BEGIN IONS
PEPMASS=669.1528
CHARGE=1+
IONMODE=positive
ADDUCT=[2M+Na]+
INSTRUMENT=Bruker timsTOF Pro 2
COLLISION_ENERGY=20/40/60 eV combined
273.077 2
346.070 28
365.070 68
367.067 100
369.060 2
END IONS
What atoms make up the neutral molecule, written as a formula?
C13H16F3NO3S
Determine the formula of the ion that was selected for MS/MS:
C26H32F6N2NaO6S2+
